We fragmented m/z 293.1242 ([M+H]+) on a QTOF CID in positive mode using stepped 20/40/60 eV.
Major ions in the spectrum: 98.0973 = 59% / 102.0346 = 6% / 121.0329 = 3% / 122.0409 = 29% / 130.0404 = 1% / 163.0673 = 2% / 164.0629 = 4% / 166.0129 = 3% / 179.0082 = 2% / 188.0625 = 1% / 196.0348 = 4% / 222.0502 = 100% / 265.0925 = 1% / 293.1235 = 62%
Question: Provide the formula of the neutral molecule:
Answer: C14H17FN4S
Question: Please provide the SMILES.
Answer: Fc1ccccc1-c1nnc(SCCN2CCCC2)[nH]1
